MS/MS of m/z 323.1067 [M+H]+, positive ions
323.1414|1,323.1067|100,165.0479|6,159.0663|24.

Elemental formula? C16H14N6S
Structure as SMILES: CN(c1nc2ccccc2s1)C1CN(c2nccnc2C#N)C1
Instrument: Orbitrap ID-X
CE: NCE 15
